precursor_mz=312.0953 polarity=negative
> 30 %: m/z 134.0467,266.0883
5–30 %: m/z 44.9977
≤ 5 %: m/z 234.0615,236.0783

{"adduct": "[M+HCOO]-", "formula": "C10H13N5O4", "instrument": "Orbitrap ID-X", "collision_energy": "20% (normalized)"}
